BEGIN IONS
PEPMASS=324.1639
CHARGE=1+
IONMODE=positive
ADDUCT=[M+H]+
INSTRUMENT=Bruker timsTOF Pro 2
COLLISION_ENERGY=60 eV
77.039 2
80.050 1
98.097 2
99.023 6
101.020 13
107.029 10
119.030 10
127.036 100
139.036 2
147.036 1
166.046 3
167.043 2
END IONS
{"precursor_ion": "C15H20F2N5O+", "diagnostic_ions": "77.039 = phenyl", "formula": "C15H19F2N5O", "smiles": "COC1CCN(c2nnnn2Cc2cc(F)ccc2F)CC1C"}
